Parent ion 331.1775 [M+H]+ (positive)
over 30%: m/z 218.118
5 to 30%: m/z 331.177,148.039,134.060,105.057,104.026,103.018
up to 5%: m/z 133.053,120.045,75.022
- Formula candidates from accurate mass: C12H25F3N4OS (+0.3 ppm), C10H28ClN6O2P (+0.7 ppm), C17H22N4O3 (+3.1 ppm), C16H26O7 (+7.2 ppm), C17H25ClF2N2 (+8.5 ppm); 38 CHNOPSFCl formulas within 10 ppm
- What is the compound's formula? C17H22N4O3
- Precursor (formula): C17H23N4O3+
- Structure, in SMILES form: CC(C)(C)CNC(=O)c1ccc(C(=O)NCCc2ncon2)cc1
- Library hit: N1-(2,2-dimethylpropyl)-N4-[2-(1,2,4-oxadiazol-3-yl)ethyl]benzene-1,4-dicarboxamide
- Instrument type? Bruker timsTOF Pro 2
- Energy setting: stepped 20/40/60 eV
- CCS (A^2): 192.2
